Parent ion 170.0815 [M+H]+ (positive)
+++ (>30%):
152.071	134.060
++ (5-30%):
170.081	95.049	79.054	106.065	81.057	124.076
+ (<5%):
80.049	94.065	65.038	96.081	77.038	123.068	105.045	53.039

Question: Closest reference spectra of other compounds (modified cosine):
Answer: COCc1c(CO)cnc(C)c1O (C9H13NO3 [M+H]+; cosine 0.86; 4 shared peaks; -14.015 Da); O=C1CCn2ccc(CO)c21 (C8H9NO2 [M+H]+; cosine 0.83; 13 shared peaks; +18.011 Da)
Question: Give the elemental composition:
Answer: C8H11NO3
Question: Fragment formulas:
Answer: 152.071 C8H10NO2+; 134.060 C8H8NO+; 106.065 C7H8N+
Question: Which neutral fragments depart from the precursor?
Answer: H2O (water) to 152.071; H4O2 (two waters) to 134.060
Question: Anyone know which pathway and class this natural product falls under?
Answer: Alkaloids / Nicotinic acid alkaloids / Pyridine alkaloids
Question: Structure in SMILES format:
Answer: OCc1c(CO)cnc(C)c1O
Question: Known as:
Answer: pyridoxine
Question: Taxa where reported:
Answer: Homo sapiens, Escherichia coli
Question: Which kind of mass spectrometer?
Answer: Orbitrap ID-X
Question: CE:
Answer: NCE 20/30/60 merged
